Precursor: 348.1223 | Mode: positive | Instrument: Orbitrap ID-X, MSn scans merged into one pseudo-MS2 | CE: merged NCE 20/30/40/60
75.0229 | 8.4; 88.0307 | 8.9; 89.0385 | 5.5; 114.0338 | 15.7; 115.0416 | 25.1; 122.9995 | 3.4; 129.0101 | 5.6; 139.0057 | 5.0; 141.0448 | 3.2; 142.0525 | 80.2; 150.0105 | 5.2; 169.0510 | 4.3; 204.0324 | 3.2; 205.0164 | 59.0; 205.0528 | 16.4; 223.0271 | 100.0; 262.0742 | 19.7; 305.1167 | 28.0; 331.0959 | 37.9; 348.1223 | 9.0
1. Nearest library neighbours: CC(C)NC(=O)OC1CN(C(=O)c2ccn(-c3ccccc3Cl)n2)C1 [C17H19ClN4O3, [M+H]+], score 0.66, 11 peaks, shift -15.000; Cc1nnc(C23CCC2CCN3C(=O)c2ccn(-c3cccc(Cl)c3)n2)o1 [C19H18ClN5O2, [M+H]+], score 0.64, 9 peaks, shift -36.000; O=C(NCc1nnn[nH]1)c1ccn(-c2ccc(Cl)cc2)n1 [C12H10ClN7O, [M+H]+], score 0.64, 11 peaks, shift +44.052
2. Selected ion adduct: [M+H]+
3. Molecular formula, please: C16H18ClN5O2
4. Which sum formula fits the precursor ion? C16H19ClN5O2+
5. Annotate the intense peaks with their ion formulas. 331.0959 C16H16ClN4O2+, 305.1167 C15H18ClN4O+, 262.0742 C13H13ClN3O+, 205.0164 C10H6ClN2O+, 204.0324 C10H7ClN3+, 142.0525 C9H6N2+, 141.0448 C9H5N2+, 75.0229 C6H3+
6. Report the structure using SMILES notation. NC(=O)N1CCCN(C(=O)c2ccn(-c3ccc(Cl)cc3)n2)CC1
